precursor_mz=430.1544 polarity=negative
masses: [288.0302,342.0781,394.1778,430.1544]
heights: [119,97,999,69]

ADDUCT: [M+Cl]-
FORMULA: C22H25N3O4
FRAGMENTS: 394.1778 C22H24N3O4-
SMILES: CCOC1CC(NC(=O)c2cccc(NC(=O)c3cccnc3)c2)C12CCCO2
INSTRUMENT: Orbitrap ID-X
COLLISION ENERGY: 15% (normalized)
